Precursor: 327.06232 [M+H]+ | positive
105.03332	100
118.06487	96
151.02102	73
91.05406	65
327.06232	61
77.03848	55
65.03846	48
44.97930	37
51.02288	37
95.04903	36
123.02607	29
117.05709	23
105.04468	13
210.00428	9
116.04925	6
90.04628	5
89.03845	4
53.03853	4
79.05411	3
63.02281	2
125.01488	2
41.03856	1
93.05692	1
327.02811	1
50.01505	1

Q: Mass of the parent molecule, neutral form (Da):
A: 326.0548
Q: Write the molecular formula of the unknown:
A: C17H14N2OS2
Q: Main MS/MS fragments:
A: 151.02102 C8H7OS+, 105.03332 C7H5O+, 91.05406 C7H7+
Q: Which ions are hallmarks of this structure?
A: 105.03332 = benzoyl; 77.03848 = phenyl
Q: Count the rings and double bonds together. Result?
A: 12
Q: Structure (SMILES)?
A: Cc1ccccc1-c1nsc(SCC(=O)c2ccccc2)n1
Q: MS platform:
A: Orbitrap ID-X, MSn scans merged into one pseudo-MS2
Q: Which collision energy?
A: stepped or merged NCE 20/30/40/60
